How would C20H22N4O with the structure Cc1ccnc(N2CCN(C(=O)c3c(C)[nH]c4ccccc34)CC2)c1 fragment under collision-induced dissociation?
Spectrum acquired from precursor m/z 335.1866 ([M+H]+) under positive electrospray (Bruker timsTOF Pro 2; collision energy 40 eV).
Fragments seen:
mz: [130.0661,135.0924,152.1193,158.0611,178.1348,195.1611,223.1558]
ab: [0.064,0.285,0.218,1.000,0.201,0.064,0.107]
annotation: ["C9H8N+","C8H11N2+",null,"C10H8NO+","C10H16N3+",null,null]
